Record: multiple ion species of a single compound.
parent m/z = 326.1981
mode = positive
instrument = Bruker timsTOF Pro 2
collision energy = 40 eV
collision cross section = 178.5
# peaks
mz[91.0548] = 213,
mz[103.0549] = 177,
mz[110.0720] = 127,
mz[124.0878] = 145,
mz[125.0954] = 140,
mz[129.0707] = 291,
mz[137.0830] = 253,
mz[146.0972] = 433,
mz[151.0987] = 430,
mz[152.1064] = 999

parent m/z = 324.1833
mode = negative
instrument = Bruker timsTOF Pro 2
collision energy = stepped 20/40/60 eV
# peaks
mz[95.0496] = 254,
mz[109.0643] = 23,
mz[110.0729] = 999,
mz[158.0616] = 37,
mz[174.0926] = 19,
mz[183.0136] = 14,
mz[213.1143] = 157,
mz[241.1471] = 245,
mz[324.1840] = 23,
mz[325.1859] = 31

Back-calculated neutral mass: 325.1908 from 326.1981 as [M+H]+, 325.1906 from 324.1833 as [M-H]-.
1. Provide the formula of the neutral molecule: C18H23N5O
2. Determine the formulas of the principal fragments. from the [M-H]- precursor, 241.1471 C14H17N4-; 213.1143 C12H13N4-; 158.0616 C10H8NO-; 110.0729 C5H8N3-
3. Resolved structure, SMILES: CCc1nnc2n1CCN(C(C(=O)NC1CC1)c1ccccc1)C2
4. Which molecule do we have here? N-cyclopropyl-2-{3-ethyl-5H,6H,7H,8H-[1,2,4]triazolo[4,3-a]pyrazin-7-yl}-2-phenylacetamide
